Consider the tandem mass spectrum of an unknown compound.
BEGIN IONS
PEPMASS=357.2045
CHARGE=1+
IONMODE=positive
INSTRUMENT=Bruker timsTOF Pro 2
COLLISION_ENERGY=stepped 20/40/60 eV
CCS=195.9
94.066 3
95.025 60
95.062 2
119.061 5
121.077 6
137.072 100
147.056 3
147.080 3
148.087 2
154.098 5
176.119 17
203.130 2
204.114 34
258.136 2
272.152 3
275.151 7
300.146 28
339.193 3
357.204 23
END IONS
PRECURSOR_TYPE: [M+H]+. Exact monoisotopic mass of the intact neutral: 356.1961. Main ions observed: 204.114 C11H14N3O+; 137.072 C7H9N2O+; 95.025 C4H3N2O+. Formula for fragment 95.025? C4H3N2O+. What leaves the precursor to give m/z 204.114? C7H11N3O. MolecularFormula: C18H24N6O2. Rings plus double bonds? 10. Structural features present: amide, lactam, pyrazole. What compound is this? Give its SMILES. CCCn1cc(C(=O)NC2CC(=O)N(C3CC3)C2c2ccnn2C)cn1. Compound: N-[(2R,3R)-1-cyclopropyl-2-(1-methyl-1H-pyrazol-5-yl)-5-oxopyrrolidin-3-yl]-1-propyl-1H-pyrazole-4-carboxamide.
